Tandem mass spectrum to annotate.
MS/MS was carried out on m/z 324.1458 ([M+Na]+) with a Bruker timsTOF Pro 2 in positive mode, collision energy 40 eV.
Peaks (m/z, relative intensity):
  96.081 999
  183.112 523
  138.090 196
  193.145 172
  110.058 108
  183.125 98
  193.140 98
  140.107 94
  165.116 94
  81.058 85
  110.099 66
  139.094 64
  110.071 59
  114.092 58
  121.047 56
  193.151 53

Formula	C12H23N5O2S
Smiles	CCn1ncnc1CN1CCCC(S(=O)(=O)N(C)C)C1
